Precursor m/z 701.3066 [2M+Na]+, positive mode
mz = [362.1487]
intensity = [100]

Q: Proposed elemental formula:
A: C19H21N3O3
Q: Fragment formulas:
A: 362.1487 C19H21N3NaO3+
Q: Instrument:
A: Bruker timsTOF Pro 2
Q: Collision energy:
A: 40 eV
Q: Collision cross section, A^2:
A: 261.6
